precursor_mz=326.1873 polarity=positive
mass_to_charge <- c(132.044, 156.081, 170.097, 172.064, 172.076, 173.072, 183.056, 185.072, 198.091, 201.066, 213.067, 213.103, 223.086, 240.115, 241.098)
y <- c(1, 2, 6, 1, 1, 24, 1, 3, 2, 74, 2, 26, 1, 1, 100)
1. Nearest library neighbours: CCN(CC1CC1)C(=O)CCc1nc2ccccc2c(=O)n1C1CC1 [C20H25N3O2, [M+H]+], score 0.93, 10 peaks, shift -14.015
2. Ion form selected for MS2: [M+H]+
3. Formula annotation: C19H23N3O2
4. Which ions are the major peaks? 241.098 C14H13N2O2+; 213.103 C13H13N2O+; 201.066 C11H9N2O2+
5. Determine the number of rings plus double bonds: 10
6. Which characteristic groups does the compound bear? amide; benzene ring; pyrimidine
7. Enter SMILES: O=C(CCc1nc2ccccc2c(=O)n1C1CC1)NCC1CCC1
8. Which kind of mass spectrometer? Bruker timsTOF Pro 2
9. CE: 40 eV
10. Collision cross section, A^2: 184.3
